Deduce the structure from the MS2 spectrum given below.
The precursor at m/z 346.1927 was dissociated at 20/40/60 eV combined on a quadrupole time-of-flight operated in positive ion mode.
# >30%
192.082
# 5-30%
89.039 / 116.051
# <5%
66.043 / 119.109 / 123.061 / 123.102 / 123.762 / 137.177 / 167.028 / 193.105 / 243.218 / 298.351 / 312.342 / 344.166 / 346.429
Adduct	[M+H]+
Neutral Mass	345.1853
Formula	C19H24FN3O2
Rdbe	9
Groups	amide; lactam; aniline nitrogen; benzene ring; pyrrolidine; aryl fluoride
Smiles	O=C1CCC(NC(=O)c2ccc(N3CCCC3)c(F)c2)C(C2CC2)N1
